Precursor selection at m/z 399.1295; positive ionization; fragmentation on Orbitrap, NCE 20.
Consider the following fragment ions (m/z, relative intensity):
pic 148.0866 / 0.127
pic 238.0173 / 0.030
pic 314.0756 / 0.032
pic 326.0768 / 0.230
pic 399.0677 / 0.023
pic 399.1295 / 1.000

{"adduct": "[M+H]+", "neutral_mass": "398.1224", "fragments": "326.0768 C14H14F2N3O2S+; 148.0866 C8H10N3+", "formula": "C17H20F2N4O3S", "rdbe": "9", "smiles": "CCC(=O)NCc1nc2c(n1C)CN(S(=O)(=O)c1ccc(F)cc1F)CC2", "name": "N-{[5-(2,4-DIFLUOROBENZENESULFONYL)-3-METHYL-3H,4H,5H,6H,7H-IMIDAZO[4,5-C]PYRIDIN-2-YL]METHYL}PROPANAMIDE"}
